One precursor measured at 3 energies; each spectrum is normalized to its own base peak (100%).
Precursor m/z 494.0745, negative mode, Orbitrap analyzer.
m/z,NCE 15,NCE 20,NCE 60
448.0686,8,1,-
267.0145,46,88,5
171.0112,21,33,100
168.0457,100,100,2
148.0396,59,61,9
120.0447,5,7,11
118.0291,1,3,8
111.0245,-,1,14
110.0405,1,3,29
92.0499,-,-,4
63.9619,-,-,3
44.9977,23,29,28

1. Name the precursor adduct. [M+HCOO]-
2. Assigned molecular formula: C21H20FNO5S2
3. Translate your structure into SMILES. c1cccc(F)c1OCC(=O)NCC(c1cccs1)S(=O)(=O)c1ccc(OC)cc1
